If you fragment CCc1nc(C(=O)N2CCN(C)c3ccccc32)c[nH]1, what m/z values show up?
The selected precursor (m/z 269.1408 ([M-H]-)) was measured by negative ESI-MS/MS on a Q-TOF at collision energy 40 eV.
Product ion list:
ProductMz | 92.0506 | 94.0548 | 95.0615 | 117.0465 | 122.0491 | 123.0558 | 130.0546 | 132.0690 | 147.0924 | 221.0817 | 253.1242 | 269.1407
norm. int. | 31 | 27 | 25 | 18 | 9 | 5 | 10 | 100 | 86 | 4 | 2 | 10
assignment | C6H6N- | C5H6N2- | C5H7N2- | C7H5N2- | C6H6N2O- | C6H7N2O- | C8H6N2- | C8H8N2- | C9H11N2- | - | C15H15N3O- | C15H17N4O-
